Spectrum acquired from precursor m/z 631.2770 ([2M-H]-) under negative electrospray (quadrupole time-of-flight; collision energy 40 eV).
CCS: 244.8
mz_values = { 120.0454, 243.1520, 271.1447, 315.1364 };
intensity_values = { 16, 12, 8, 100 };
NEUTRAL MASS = 316.1423
FORMULA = C17H20N2O4
GROUPS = carboxylic acid, amide, benzene ring, pyrrolidine
NAME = 1-(4-carbamoylbenzoyl)-octahydro-1H-indole-2-carboxylic acid
SMILES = NC(=O)c1ccc(C(=O)N2C(C(=O)O)CC3CCCCC32)cc1
